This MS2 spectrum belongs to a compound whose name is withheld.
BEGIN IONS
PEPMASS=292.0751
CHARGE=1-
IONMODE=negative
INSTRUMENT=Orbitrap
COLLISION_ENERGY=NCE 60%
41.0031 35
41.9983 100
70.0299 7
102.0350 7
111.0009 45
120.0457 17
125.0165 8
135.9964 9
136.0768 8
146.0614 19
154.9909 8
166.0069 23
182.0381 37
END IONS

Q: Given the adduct [M-H]-, what is the neutral mass? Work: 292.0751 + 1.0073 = 293.0824 Da.
Formula: C15H16ClNO3, +1.7 ppm, RDBE 8 (one of 21 candidates at 5 ppm).
Observed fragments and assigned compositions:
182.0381 C9H9ClNO-, loss of C6H6O2
166.0069 C8H5ClNO-, loss of C7H10O2
146.0614 C9H8NO-, loss of C6H7ClO2
120.0457 C7H6NO-, loss of C8H9ClO2
111.0009 C6H4Cl-, loss of C9H11NO3
41.9983 CNO-, loss of C14H15ClO2; cyanate
41.0031 C2HO-, loss of C13H14ClNO2
Answer: C15H16ClNO3, O=C(CC1C=CCC1)NC(C(=O)O)c1ccc(Cl)cc1
